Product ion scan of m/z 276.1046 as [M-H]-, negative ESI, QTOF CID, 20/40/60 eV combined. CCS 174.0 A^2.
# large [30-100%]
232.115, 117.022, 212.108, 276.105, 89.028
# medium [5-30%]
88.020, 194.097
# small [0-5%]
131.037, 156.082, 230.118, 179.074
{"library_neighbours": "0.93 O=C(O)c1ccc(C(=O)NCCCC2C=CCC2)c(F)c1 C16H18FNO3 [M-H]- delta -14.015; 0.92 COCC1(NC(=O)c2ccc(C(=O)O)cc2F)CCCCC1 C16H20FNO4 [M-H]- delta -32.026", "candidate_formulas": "C8H16FN7OS (-0.8 ppm), C15H16FNO3 (+1.6 ppm), C8H19N7S2 (-8.9 ppm); 21 CHNOPSFCl formulas within 10 ppm", "formula": "C15H16FNO3", "precursor_ion": "C15H15FNO3-", "fragments": "232.115 C14H15FNO-, 212.108 C14H14NO-, 194.097 C14H12N-, 131.037 C8H5NO-, 117.022 C7H3NO-", "smiles": "O=C(O)c1ccc(C(=O)NCC2(C3CC3)CC2)c(F)c1"}
